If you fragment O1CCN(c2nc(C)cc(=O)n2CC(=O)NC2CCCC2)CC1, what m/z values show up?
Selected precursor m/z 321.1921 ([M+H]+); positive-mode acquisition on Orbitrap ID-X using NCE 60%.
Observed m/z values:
44.049|38 (C2H6N+)
58.028|87 (C2H4NO+)
84.044|95 (C4H6NO+)
98.096|41 (C6H12N+)
109.039|62 (C5H5N2O+)
152.081|452 (C7H10N3O+)
178.097|162 (C9H12N3O+)
196.108|1000 (C9H14N3O2+)
